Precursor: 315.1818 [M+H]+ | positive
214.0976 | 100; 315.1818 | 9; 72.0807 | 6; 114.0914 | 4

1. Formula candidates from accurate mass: C9H24ClFN8O (-0.1 ppm), C17H22N4O2 (+0.8 ppm), C12H22F4N4O (+4.9 ppm); 14 CHNOPSFCl formulas within 5 ppm
2. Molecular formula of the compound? C17H22N4O2
3. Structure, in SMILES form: COc1ccnc(Nc2ccc(CN(C(C)=O)C(C)C)cc2)n1
4. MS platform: Orbitrap ID-X
5. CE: NCE 15
